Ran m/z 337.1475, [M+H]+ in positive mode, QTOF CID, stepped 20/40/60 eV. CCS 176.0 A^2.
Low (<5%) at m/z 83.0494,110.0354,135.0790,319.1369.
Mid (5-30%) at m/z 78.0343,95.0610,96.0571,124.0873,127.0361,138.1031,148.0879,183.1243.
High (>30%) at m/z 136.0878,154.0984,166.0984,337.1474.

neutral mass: 336.1398
fragments: 183.1243 C8H15N4O+; 138.1031 C7H12N3+; 127.0361 C7H5F2+
formula: C16H18F2N4O2
rdbe: 9
smiles: Cc1nnc(C2OCCC2CNC(=O)Cc2ccc(F)cc2F)[nH]1
name: 2-(2,4-difluorophenyl)-N-{[(2S,3S)-2-(5-methyl-4H-1,2,4-triazol-3-yl)oxolan-3-yl]methyl}acetamide
